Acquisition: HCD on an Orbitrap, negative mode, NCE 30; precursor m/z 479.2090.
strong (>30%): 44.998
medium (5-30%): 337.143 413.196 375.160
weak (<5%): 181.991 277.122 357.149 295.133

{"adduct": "[M+HCOO]-", "formula": "C24H31FO6", "precursor_ion": "C25H32FO8-", "smiles": "CC1(C)OC2CC3C4CCC5=CC(=O)C=CC5(C)C4(F)C(O)CC3(C)C2(C(=O)CO)O1", "name": "Triamcinolone acetonide"}
